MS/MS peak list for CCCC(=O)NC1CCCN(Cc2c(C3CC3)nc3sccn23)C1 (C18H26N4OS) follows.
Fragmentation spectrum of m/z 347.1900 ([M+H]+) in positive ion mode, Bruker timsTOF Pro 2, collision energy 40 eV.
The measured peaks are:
productMz=177.049 | i=100; productMz=150.038 | i=9; productMz=96.081 | i=9; productMz=165.048 | i=9; productMz=179.046 | i=6; productMz=183.150 | i=6; productMz=144.068 | i=4; productMz=136.022 | i=3; productMz=104.050 | i=3; productMz=74.006 | i=2; productMz=92.050 | i=2; productMz=111.002 | i=2
CCS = 182.7
